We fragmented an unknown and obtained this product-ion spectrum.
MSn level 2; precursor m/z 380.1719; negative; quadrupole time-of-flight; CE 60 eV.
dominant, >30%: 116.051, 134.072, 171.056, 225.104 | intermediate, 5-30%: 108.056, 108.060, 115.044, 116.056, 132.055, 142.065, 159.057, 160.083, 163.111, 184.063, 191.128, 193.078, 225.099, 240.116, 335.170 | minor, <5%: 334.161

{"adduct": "[M+HCOO]-", "formula": "C19H21N5O", "smiles": "c1(NC2CCN(C(=O)c3ccc4cc[nH]c4c3)CC2)ccc(C)nn1", "name": "N-[1-(1H-indole-6-carbonyl)piperidin-4-yl]-6-methylpyridazin-3-amine"}
